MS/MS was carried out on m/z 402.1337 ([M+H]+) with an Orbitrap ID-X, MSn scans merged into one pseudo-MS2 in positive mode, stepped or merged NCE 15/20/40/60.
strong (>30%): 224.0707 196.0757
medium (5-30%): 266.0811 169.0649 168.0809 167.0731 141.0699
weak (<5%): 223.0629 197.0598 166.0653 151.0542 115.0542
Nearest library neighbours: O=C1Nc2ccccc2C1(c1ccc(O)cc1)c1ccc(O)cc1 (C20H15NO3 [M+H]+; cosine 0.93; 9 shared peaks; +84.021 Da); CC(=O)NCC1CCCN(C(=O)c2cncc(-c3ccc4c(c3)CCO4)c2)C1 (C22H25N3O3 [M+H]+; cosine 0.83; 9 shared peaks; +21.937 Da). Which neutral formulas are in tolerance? C24H19NO5 (+0.3 ppm), C12H19F4N7O2S (+1.8 ppm), C10H21F5N5O4P (+3.2 ppm), C19H20ClF4N3 (-4.4 ppm); 73 CHNOPSFCl formulas within 5 ppm. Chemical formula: C24H19NO5. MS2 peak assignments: 266.0811 C16H12NO3+, 224.0707 C14H10NO2+, 196.0757 C13H10NO+. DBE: 16. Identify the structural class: Benzenoids / Phenol esters. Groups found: ester; lactam; benzene ring. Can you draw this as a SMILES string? CC(=O)Oc1ccc(C2(c3ccc(OC(C)=O)cc3)C(=O)Nc3ccccc32)cc1. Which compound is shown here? Oxyphenisatin acetate.
